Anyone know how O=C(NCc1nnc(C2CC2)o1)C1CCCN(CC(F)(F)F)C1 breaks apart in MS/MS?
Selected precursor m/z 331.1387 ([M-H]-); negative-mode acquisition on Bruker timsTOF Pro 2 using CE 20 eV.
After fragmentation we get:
S (>30%): 331.1368 [C14H18F3N4O2-], 311.1325 [C14H17F2N4O2-], 109.0410 [C5H5N2O-]
M (5-30%): 247.0914
W (<5%): 304.1310, 84.0461 [C4H6NO-]
